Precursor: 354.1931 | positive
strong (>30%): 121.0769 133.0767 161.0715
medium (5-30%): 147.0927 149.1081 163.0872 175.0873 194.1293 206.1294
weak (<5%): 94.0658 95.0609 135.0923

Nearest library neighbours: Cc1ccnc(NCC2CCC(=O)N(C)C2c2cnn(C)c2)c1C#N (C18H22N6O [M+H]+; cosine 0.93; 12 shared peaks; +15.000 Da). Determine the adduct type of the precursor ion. [M+H]+. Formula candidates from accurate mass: C19H23N5O2 (+1.8 ppm), C16H27N5O2S (-7.7 ppm), C16H33ClNO3P (-8.0 ppm); 35 CHNOPSFCl formulas within 10 ppm. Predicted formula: C19H23N5O2. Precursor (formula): C19H24N5O2+. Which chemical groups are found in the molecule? lactam; benzene ring; pyrazole. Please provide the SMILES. Cc1ccc2oc(NCC3CCC(=O)N(C)C3c3cnn(C)c3)nc2c1. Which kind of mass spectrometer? Bruker timsTOF Pro 2. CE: 40 eV. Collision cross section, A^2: 186.0.
